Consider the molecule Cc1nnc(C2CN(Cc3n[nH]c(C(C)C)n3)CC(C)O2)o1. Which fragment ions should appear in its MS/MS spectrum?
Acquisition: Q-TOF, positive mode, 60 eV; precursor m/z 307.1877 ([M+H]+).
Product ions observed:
m=112.077 i=100 [C6H10NO+]; m=111.056 i=19 [C5H7N2O+]; m=138.103 i=18 [C7H12N3+]; m=124.088 i=16 [C6H10N3+]; m=84.081 i=14 [C5H10N+]; m=125.095 i=13; m=99.068 i=8; m=123.080 i=7
CCS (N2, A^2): 169.6
